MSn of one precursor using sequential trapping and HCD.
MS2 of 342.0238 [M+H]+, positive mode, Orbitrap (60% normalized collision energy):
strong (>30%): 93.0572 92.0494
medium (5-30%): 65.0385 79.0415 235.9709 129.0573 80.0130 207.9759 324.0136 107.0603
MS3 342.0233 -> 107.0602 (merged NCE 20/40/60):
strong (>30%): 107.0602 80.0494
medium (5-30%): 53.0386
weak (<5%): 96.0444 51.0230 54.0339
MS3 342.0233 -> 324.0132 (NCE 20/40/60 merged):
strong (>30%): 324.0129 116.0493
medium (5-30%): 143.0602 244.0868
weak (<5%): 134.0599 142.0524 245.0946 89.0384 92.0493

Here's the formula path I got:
C16H13BrN3O+ -(H2O)-> C16H11BrN3+
Q: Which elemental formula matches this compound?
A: C16H12BrN3O
Q: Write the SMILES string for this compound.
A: O=c1ccc(-c2cccc(Br)c2)nn1Cc1cccnc1
